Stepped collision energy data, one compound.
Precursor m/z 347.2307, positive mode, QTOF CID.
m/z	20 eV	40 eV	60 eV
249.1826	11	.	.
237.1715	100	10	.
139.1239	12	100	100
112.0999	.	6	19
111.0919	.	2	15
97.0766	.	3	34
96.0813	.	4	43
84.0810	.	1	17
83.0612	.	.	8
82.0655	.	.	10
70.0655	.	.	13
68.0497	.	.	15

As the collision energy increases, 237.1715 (C12H21N4O+) gives way to 139.1239 (C8H15N2+) as the dominant ion.
{"adduct": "[M+H]+", "fragments": "249.1826 C12H21N6+, 237.1715 C12H21N4O+, 139.1239 C8H15N2+, 112.0999 C6H12N2+, 111.0919 C6H11N2+, 97.0766 C5H9N2+, 96.0813 C6H10N+, 84.0810 C5H10N+", "formula": "C16H26N8O", "smiles": "CCc1noc(C(C)N2CCN(C(C)c3nnnn3C3CC3)CC2)n1"}
